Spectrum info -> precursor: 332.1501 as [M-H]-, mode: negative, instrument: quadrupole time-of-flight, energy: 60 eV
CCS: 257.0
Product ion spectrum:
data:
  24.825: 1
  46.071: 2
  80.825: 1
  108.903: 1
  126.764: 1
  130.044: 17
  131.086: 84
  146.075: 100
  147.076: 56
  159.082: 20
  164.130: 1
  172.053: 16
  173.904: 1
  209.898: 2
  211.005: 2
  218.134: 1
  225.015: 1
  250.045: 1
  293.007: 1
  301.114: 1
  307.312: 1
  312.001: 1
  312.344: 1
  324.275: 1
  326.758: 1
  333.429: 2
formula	C18H23NO5
smiles	COc1cc(C2(C(=O)N3CCOC(CC(=O)O)C3)CC2)ccc1C
